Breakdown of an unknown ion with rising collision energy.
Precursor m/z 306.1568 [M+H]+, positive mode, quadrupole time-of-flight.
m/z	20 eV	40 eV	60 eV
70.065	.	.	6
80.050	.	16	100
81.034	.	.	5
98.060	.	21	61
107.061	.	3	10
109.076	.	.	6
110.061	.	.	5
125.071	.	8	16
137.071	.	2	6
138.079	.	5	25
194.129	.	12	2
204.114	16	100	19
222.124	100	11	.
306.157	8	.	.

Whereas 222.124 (C11H16N3O2+) is the most intense fragment under gentle conditions, 80.050 (C5H6N+) prevails under harsh ones.
Question: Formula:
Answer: C14H19N5O3
Question: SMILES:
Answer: C(C)c1cc(O)nc(CN2CC(O)CC2c2nc(C)no2)n1
